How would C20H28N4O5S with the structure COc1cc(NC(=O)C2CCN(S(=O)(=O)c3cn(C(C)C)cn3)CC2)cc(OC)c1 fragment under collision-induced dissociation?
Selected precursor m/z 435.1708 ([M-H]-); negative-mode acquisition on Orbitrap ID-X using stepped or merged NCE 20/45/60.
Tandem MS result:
63.962 [3] | 77.965 [9] | 109.077 [9] | 137.048 [10] | 146.002 [41] | 152.071 [26] |
164.035 [3] | 173.039 [17] | 188.050 [100] | 246.114 [5] | 435.171 [44]
